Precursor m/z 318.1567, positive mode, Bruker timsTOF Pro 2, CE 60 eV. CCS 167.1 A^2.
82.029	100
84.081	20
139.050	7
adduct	[M+H]+
formula	C15H19N5O3
smiles	n1(CC(=O)N2CCCC(n3cccn3)C2)ccc(=O)n(C)c1=O
name	3-methyl-1-{2-oxo-2-[3-(1H-pyrazol-1-yl)piperidin-1-yl]ethyl}-1,2,3,4-tetrahydropyrimidine-2,4-dione
